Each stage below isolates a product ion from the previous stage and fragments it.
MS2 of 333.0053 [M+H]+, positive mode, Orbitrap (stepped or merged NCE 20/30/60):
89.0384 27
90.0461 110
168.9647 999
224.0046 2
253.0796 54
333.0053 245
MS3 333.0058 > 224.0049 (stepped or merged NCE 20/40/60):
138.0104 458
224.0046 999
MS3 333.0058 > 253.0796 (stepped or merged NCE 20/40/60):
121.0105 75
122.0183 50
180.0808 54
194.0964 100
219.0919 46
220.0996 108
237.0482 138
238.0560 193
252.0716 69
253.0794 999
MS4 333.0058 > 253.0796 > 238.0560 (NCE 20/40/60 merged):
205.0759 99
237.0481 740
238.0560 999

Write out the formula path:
C15H14BrN2S+ -(BrH)-> C15H13N2S+ -(CH3)-> C14H10N2S+
formula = C15H13BrN2S
smiles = Cc1ccc2nc(SCc3ccc(Br)cc3)[nH]c2c1
